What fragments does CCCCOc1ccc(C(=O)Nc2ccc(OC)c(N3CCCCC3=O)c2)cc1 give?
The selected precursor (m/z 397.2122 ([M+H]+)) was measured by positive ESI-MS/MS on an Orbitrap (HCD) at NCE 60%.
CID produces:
<mass>121.0283 160.0758 177.0912 189.0785 203.0816 323.1393</mass>
<int>1000 34 124 27 22 86</int>
